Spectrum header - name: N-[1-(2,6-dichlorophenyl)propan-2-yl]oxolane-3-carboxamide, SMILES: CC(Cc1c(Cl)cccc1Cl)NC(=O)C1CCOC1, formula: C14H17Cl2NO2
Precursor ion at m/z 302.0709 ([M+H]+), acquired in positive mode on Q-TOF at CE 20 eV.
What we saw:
302.072[73.9] = C14H18Cl2NO2+;
204.035[100.0] = C9H12Cl2N+;
187.008[17.4] = C9H9Cl2+;
158.977[23.2] = C7H5Cl2+;
116.071[8.2] = C5H10NO2+;
99.045[13.4] = C5H7O2+
Collision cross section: 159.9
